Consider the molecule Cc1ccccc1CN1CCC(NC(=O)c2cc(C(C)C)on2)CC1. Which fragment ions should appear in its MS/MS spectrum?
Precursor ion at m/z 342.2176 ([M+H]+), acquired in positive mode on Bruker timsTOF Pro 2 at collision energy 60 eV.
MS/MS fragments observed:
77.039 → 18 / 79.055 → 16 / 103.055 → 17 / 105.070 → 100
Collision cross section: 188.8
